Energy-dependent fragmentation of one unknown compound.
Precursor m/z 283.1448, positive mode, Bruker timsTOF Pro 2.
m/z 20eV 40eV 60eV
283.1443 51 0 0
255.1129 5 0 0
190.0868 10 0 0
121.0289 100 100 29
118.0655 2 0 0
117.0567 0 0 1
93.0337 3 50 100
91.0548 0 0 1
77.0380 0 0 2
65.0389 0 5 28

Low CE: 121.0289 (C7H5O2+) most intense. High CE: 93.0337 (C6H5O+) most intense.
- By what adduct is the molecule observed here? [M+H]+
- Assign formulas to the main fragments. 121.0289 C7H5O2+; 93.0337 C6H5O+; 65.0389 C5H5+
- Elemental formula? C17H18N2O2
- SMILES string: O=C(c1cccc(O)c1)N1CCC(Nc2ccccc2)C1
